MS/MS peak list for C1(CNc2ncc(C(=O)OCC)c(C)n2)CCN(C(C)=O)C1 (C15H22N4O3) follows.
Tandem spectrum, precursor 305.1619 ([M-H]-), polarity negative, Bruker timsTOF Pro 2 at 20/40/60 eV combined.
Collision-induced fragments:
107.0497 = 3 (C7H7O-) | 108.0573 = 5 (C5H6N3-) | 120.0572 = 5 (C6H6N3-) | 180.0778 = 9 (C8H10N3O2-) | 191.1308 = 10 (C10H15N4-) | 235.1207 = 4 (C11H15N4O2-) | 263.1515 = 100 (C13H19N4O2-) | 305.1625 = 97 (C15H21N4O3-)
Collision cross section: 183.2
